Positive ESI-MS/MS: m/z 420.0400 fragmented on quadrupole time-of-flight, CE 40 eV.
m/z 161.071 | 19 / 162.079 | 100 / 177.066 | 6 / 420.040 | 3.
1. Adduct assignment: [M+H]+
2. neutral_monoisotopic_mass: 419.0318
3. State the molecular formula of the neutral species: C16H13ClF3N3O3S
4. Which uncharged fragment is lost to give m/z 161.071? C7H5ClF3NO2S
5. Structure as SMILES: Cn1c(=O)n(C)c2cc(S(=O)(=O)Nc3cc(C(F)(F)F)ccc3Cl)ccc21
